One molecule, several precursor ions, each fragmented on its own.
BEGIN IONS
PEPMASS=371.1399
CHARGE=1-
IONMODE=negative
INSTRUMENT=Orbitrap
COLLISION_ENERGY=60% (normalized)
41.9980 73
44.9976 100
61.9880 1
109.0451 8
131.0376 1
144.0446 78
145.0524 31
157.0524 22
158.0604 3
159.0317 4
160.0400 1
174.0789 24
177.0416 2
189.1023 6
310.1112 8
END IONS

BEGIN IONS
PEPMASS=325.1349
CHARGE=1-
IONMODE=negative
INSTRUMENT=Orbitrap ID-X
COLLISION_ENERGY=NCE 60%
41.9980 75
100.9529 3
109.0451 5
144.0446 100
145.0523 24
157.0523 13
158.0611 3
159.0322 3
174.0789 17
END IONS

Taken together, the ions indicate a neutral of 326.1417 from 371.1399 as [M+HCOO]-; 326.1422 from 325.1349 as [M-H]-.
Question: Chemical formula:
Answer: C19H19FN2O2
Question: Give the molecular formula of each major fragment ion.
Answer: from the [M-H]- precursor, 174.0789 C10H10N2O-; 157.0523 C10H7NO-; 145.0523 C9H7NO-; 144.0446 C9H6NO-; 41.9980 CNO-
Question: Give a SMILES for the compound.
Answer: COc1ccc2[nH]cc(CCNC(=O)Cc3ccc(F)cc3)c2c1
